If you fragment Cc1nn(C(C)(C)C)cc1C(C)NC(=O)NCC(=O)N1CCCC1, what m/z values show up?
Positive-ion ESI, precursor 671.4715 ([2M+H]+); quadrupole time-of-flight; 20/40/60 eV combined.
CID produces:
109.077; 58 (C6H9N2+)
129.103; 15 (C6H13N2O+)
139.123; 12 (C8H15N2+)
155.082; 26 (C7H11N2O2+)
165.140; 100 (C10H17N2+)
172.109; 7 (C7H14N3O2+)
198.123; 3
336.240; 61 (C17H30N5O2+)
CCS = 256.7
